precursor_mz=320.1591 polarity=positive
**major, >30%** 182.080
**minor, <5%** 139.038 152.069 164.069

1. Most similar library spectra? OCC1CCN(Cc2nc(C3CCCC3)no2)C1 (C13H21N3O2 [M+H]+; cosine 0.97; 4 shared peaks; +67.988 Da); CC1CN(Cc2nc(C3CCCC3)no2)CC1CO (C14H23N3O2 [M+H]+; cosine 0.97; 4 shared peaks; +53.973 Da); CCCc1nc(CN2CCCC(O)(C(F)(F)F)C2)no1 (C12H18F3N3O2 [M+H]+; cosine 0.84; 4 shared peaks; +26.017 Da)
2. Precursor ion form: [M+H]+
3. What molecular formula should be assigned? C14H20F3N3O2
4. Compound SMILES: OC1(C(F)(F)F)CCCN(Cc2nc(C3CCCC3)no2)C1
5. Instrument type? Bruker timsTOF Pro 2
6. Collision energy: 40 eV
7. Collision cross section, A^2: 172.7
